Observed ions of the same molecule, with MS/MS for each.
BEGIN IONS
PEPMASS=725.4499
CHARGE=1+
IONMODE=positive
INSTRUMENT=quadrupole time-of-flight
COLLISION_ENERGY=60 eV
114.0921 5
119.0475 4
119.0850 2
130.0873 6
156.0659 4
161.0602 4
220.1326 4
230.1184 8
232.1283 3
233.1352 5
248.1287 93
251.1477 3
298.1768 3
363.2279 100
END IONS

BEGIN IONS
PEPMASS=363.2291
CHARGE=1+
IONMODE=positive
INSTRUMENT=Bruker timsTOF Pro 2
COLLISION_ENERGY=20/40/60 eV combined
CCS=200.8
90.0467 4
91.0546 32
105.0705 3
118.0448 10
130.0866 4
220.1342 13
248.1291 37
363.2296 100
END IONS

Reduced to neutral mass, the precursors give 362.2213 from 725.4499 as [2M+H]+; 362.2218 from 363.2291 as [M+H]+.
{"formula": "C20H30N2O4", "fragments": "from the [M+H]+ precursor, 248.1291 C14H18NO3+, 220.1342 C13H18NO2+, 130.0866 C6H12NO2+, 91.0546 C7H7+, 90.0467 C7H6+", "name": "(4-{4-[(2,6-dimethylmorpholin-4-yl)methyl]benzoyl}-6-methylmorpholin-2-yl)methanol", "smiles": "C1(C)CN(C(=O)c2ccc(CN3CC(C)OC(C)C3)cc2)CC(CO)O1"}
